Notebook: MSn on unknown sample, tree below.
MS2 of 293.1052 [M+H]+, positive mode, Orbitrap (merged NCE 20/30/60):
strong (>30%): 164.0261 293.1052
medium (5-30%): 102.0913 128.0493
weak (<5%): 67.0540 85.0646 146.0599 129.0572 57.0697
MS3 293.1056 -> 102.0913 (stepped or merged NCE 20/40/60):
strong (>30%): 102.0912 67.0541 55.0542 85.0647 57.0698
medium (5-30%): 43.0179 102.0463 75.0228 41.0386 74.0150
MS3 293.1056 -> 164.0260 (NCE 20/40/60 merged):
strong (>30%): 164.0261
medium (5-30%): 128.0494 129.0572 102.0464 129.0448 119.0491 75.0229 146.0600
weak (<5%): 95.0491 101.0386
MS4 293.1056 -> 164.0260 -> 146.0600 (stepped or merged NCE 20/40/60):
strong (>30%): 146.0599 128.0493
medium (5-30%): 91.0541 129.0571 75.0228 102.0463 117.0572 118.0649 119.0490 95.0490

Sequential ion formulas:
C15H18ClN2O2+ -(C10H6ClNO)-> C5H12NO+
C15H18ClN2O2+ -(C6H11NO2)-> C9H7ClN+
Formula	C15H17ClN2O2
Smiles	O=C(Cc1c[nH]c2cc(Cl)ccc12)NCC1CCOC1
